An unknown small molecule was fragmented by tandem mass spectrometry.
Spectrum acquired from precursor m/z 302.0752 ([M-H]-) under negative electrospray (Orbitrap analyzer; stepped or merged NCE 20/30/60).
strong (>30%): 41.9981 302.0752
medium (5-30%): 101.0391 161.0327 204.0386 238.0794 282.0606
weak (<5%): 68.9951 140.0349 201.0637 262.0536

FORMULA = C12H12F3N3O3
SMILES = Cc1cc(C(F)(F)F)nc(C(=O)NCC2(C(=O)O)CC2)n1
